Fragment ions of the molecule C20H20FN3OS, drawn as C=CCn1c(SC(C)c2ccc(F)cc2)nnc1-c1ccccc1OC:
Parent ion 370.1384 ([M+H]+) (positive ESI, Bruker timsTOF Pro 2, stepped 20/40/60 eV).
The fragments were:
132.0451 0.06; 134.0606 0.08; 206.0390 0.06 C9H8N3OS+; 207.0468 0.22 C9H9N3OS+; 218.0388 0.06 C10H8N3OS+; 233.0624 0.08 C11H11N3OS+; 248.0861 1.00 C12H14N3OS+; 250.0832 0.06 C12H13FN3S+
CCS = 183.0
